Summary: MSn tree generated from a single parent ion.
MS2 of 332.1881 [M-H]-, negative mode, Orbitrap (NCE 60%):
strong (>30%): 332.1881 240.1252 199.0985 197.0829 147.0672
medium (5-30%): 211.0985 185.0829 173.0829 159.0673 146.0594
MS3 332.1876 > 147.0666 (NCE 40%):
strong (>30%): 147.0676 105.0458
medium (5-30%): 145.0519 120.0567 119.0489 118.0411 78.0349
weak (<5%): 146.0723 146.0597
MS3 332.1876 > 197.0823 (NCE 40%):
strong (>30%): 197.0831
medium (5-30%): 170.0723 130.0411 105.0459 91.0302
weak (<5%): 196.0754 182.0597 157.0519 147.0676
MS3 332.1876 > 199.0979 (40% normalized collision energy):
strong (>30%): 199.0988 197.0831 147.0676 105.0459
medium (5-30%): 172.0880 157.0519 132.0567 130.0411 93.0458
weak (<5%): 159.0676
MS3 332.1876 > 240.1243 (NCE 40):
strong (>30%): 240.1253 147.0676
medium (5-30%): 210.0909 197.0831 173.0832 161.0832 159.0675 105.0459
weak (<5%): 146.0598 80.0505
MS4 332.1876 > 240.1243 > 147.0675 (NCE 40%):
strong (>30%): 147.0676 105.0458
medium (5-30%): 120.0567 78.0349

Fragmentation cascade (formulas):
C20H22N5- -(C13H15N)-> C7H7N4-
C20H22N5- -(C9H13N)-> C11H9N4-
C20H22N5- -(C9H11N)-> C11H11N4-
C20H22N5- -(C7H8)-> C13H14N5- -(C6H7N)-> C7H7N4-
1. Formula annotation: C20H23N5
2. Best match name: 2-benzyl-5-{6-methyl-5H-pyrrolo[3,2-d]pyrimidin-4-yl}-octahydropyrrolo[3,4-c]pyrrole
3. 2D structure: Cc1cc2ncnc(N3CC4CN(Cc5ccccc5)CC4C3)c2[nH]1
